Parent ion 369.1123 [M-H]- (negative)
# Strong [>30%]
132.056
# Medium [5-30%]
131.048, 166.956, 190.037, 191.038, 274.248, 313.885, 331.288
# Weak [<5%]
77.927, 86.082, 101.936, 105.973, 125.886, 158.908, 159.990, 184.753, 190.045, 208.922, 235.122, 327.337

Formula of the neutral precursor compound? C19H19ClN4O2. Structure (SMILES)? Cc1onc(-c2ccccc2Cl)c1C(=O)N1CCC(c2ncc[nH]2)CC1. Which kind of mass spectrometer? Bruker timsTOF Pro 2. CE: 40 eV. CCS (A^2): 194.6.
